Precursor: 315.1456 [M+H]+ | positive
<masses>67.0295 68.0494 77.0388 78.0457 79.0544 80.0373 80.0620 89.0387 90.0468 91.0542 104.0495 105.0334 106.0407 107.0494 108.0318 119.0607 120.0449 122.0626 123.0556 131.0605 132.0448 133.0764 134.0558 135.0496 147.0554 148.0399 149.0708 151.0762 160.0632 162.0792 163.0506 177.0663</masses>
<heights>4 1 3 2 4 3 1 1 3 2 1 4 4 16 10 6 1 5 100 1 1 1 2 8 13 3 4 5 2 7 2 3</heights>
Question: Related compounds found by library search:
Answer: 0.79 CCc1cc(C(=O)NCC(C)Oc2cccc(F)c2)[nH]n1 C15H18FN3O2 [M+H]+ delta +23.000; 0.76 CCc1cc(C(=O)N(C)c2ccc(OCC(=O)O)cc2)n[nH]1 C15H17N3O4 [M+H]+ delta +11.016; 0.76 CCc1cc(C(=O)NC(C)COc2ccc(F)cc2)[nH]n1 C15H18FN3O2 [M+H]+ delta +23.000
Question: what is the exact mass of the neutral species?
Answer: 314.1379
Question: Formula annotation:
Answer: C16H18N4O3
Question: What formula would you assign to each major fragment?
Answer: 162.0792 C9H10N2O+; 151.0762 C9H11O2+; 107.0494 C7H7O+
Question: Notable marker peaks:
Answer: 107.0494 = hydroxybenzyl, 91.0542 = benzyl/tropylium, 77.0388 = phenyl
Question: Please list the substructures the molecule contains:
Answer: methoxy; benzene ring; pyrazole
Question: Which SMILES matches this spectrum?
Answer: CCc1cc(-c2nc(Cc3ccc(OC)c(OC)c3)no2)n[nH]1
Question: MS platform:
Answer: Bruker timsTOF Pro 2
Question: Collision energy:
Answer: 60 eV
Question: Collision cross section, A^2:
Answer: 178.2
